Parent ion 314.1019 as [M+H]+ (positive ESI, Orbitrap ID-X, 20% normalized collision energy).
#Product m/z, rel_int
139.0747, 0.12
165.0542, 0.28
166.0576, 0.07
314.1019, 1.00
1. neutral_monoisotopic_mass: 313.0950
2. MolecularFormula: C17H15NO5
3. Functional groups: lactone; amide; methoxy; benzene ring
4. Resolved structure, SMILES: COc1cc(OC)cc(C(=O)Nc2ccc3c(c2)COC3=O)c1
5. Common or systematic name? 3,5-dimethoxy-N-(1-oxo-1,3-dihydro-2-benzofuran-5-yl)benzamide
